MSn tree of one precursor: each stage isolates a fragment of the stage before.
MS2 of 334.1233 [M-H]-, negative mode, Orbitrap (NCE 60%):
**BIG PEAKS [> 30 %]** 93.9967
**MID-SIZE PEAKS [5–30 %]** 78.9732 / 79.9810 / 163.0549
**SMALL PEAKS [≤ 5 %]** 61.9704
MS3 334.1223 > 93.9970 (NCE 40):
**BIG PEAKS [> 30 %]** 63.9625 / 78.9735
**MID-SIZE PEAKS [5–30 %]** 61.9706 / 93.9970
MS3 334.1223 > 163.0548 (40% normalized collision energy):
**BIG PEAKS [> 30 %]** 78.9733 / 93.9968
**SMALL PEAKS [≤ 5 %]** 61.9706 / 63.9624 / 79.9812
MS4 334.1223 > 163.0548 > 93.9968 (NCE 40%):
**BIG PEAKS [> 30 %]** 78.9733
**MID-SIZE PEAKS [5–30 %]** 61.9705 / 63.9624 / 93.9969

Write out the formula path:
C16H20N3O3S- -(C15H16N2O)-> CH4NO2S-
C16H20N3O3S- -(C11H9NO)-> C5H11N2O2S- -(C4H7N)-> CH4NO2S-
{"formula": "C16H21N3O3S", "smiles": "NS(=O)(=O)CC1CCCN1C(=O)NC1C2Cc3ccccc3C21"}
